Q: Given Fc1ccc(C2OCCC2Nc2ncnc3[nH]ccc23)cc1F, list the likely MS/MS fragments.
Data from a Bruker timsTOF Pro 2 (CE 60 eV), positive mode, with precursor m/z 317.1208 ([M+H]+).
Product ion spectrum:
127.036 999 C7H5F2+
118.041 271
164.044 132 C10H6F2+
133.046 112
135.067 109
141.018 103
113.020 93 C6H3F2+
283.080 87 C15H9F2N4+
145.046 79 C7H7F2O+
108.056 77
101.021 61
166.047 59 C9H6F2N+
107.030 53
151.036 49 C9H5F2+
125.039 33 C7H6FO+
81.045 32
CCS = 170.7
